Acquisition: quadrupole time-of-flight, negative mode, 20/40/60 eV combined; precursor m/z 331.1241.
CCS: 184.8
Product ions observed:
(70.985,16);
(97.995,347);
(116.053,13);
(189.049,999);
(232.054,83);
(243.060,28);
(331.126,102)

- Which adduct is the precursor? [M-H]-
- Neutral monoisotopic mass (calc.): 332.1307
- Possible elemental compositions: C12H23ClF2N2O4 (-0.2 ppm), C14H14F2N8 (+1.3 ppm), C16H20N4O2S (+2.0 ppm), C23H21Cl (-5.4 ppm), C18H21ClN2O2 (+6.7 ppm); 64 CHNOPSFCl formulas within 10 ppm
- Composition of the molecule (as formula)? C16H20N4O2S
- From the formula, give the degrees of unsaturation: 9
- Structure, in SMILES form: CN(C)C(=O)CCNC(=O)Nc1nc(Cc2ccccc2)cs1
- Identified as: 3-{[(4-benzyl-1,3-thiazol-2-yl)carbamoyl]amino}-N,N-dimethylpropanamide
